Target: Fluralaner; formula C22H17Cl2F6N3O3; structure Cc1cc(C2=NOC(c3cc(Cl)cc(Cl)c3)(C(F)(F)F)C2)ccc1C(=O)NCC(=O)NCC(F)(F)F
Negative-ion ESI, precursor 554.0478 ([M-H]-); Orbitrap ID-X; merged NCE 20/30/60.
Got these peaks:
65.998 65 C3NO-
68.995 41 CF3-
95.024 71 C4H3N2O-
113.015 82
211.966 100
252.077 32
254.056 48
381.019 37
424.025 63
494.028 44 C22H13Cl2F3N3O3-
534.040 90 C22H15Cl2F5N3O3-
554.046 87 C22H16Cl2F6N3O3-
